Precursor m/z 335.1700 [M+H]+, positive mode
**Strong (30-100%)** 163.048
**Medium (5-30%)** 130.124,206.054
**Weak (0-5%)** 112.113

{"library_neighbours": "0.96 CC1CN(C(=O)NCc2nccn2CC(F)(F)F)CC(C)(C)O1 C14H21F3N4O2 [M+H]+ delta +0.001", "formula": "C14H21F3N4O2", "fragments": "206.054 C7H7F3N3O+; 163.048 C6H6F3N2+; 130.124 C7H16NO+", "smiles": "CCC1CN(C(=O)NCc2nccn2CC(F)(F)F)CC(C)O1", "instrument": "Bruker timsTOF Pro 2", "collision_energy": "40 eV", "ccs": "179.0"}
